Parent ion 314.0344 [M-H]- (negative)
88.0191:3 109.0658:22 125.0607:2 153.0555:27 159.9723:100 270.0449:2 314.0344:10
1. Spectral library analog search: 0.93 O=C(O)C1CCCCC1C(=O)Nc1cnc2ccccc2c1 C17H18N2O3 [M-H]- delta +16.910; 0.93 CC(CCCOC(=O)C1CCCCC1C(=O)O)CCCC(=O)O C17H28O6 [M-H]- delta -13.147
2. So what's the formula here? C14H15Cl2NO3
3. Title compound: (1R,2S)-VU0155041
4. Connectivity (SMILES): O=C(O)C1CCCCC1C(=O)Nc1cc(Cl)cc(Cl)c1
5. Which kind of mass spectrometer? Orbitrap ID-X, MSn scans merged into one pseudo-MS2
6. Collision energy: stepped or merged NCE 20/30/40/60
